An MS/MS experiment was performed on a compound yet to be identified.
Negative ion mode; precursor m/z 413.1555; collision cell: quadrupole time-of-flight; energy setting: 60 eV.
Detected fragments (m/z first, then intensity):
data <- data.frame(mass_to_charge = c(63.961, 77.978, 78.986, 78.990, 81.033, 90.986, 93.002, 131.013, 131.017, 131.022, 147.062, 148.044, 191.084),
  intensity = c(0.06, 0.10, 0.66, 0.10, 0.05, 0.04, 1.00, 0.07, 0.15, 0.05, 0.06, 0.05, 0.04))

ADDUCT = [M+HCOO]-
FORMULA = C18H25FN2O3S
SMILES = c1(F)ccc(CC2(C)CCCN2C(=O)NC2CCCS(=O)(=O)C2)cc1
NAME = N-(1,1-dioxo-1lambda6-thian-3-yl)-2-[(4-fluorophenyl)methyl]-2-methylpyrrolidine-1-carboxamide
